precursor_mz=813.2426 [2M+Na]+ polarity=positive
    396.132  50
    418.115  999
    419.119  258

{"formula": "C19H17F4N3O2", "instrument": "Bruker timsTOF Pro 2", "collision_energy": "20/40/60 eV combined", "ccs": "271.2"}
